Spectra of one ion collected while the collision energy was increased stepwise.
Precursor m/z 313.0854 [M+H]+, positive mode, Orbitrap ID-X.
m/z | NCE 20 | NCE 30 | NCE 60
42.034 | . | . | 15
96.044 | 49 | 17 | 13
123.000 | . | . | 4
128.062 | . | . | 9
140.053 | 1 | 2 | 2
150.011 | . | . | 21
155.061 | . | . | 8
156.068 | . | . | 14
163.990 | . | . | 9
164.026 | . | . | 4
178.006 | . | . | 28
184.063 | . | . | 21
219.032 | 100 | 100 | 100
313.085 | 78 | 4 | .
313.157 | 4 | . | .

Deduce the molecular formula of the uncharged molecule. C16H13ClN4O
Enter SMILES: Cn1cc(C(=O)Nc2ccncc2)c(-c2ccccc2Cl)n1
